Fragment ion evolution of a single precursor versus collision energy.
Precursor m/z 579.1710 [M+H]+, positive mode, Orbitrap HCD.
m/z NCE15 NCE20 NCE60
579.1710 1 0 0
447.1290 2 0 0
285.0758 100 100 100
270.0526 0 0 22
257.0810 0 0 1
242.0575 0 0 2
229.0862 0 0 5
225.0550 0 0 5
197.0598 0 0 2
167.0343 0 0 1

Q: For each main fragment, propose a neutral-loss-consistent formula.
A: 285.0758 C16H13O5+; 270.0526 C15H10O5+
Q: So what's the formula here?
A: C27H30O14
Q: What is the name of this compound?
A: 6''-O-xylosyl-glycitin
Q: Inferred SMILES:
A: COc1cc2c(=O)c(-c3ccc(O)cc3)coc2cc1OC1OC(COC2OCC(O)C(O)C2O)C(O)C(O)C1O
